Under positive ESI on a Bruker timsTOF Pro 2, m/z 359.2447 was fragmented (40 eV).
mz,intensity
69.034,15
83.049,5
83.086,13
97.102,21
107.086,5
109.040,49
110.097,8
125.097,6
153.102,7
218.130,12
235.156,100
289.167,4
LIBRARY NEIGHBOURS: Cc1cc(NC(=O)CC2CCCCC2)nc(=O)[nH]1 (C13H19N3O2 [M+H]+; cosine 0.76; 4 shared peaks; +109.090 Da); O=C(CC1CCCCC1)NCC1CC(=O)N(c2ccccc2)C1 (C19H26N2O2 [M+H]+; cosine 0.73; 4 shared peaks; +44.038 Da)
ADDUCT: [M+H]+
CANDIDATE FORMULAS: C20H30N4O2 (+1.5 ppm), C10H31FN10OS (-3.6 ppm), C14H32F2N4O4 (-4.9 ppm), C19H34O6 (+5.3 ppm); 25 CHNOPSFCl formulas within 10 ppm
FORMULA: C20H30N4O2
FRAGMENTS: 235.156 C12H19N4O+, 109.040 C5H5N2O+, 97.102 C7H13+
SMILES: Cn1nccc1C(=O)N1CC2CCCC(C1)N2C(=O)C1CC1C(C)(C)C
